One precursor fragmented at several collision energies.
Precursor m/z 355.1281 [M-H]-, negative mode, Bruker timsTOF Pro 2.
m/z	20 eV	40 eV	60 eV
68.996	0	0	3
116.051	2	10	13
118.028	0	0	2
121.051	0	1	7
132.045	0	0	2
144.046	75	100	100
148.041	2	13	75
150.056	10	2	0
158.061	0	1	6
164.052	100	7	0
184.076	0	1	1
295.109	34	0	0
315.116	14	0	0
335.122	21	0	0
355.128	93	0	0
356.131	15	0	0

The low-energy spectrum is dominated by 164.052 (C9H7FNO-), the high-energy spectrum by 144.046 (C9H6NO-).
Fragments: 335.122 C17H17F2N2O3-; 315.116 C17H16FN2O3-; 295.109 C17H15N2O3-; 164.052 C9H7FNO-; 148.041 C8H6NO2-; 144.046 C9H6NO-; 116.051 C8H6N-
Formula: C17H19F3N2O3
Smiles: Cc1ccc(NC(=O)C2CC(=O)N(C3CC3)C2)c(OCC(F)(F)F)c1
